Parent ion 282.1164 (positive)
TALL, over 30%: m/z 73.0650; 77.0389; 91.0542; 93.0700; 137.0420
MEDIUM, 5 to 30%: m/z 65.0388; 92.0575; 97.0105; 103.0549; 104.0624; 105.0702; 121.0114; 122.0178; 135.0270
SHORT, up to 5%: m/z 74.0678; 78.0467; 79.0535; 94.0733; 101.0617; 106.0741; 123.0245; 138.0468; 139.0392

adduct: [M+H]+
neutral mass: 281.1086
formula: C14H19NO3S
fragments: 137.0420 C8H9S+, 135.0270 C8H7S+, 122.0178 C7H6S+, 121.0114 C7H5S+, 93.0700 C7H9+, 91.0542 C7H7+, 77.0389 C6H5+, 73.0650 C4H9O+
diagnostic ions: 77.0389 = phenyl
groups: ester, amide, methoxy, thioether, benzene ring
smiles: COC(=O)C(C)(C)NC(=O)CSc1ccc(C)cc1
name: methyl 2-methyl-2-{2-[(4-methylphenyl)sulfanyl]acetamido}propanoate
instrument: Bruker timsTOF Pro 2
collision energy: 60 eV
ccs: 162.0
